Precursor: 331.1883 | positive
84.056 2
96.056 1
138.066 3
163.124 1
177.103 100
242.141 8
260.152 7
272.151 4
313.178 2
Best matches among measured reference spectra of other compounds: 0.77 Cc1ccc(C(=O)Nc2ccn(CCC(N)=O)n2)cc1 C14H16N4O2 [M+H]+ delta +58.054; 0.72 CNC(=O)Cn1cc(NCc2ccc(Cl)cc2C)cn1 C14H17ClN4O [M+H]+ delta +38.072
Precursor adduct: [M+H]+
Which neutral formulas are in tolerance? C16H22N6O2 (+1.8 ppm), C14H27N4O3P (-3.2 ppm), C15H27ClN4O2 (-3.7 ppm), C13H23F5N4 (-9.9 ppm); 38 CHNOPSFCl formulas within 10 ppm
Based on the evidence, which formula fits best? C16H22N6O2
Fragmentation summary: 260.152 C13H18N5O+, 242.141 C13H16N5+, 177.103 C10H13N2O+
Substructures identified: amide; pyrazole
Connectivity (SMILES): c1(C2CCCCC2)cc(C(=O)Nc2ccn(CCC(N)=O)n2)[nH]n1
Which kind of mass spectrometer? Bruker timsTOF Pro 2
Which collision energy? 40 eV
CCS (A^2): 188.1
